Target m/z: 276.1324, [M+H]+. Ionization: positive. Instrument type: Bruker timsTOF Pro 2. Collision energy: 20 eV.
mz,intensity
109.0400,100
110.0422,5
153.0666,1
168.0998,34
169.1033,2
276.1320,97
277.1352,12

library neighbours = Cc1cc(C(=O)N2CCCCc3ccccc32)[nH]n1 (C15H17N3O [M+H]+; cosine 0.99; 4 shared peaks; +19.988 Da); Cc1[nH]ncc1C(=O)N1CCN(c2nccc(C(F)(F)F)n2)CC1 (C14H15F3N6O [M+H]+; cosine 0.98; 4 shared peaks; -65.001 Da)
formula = C12H16F3N3O
fragments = 168.0998 C7H13F3N+, 109.0400 C5H5N2O+
smiles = Cc1c[nH]nc1C(=O)N1CCC(CC(F)(F)F)CC1
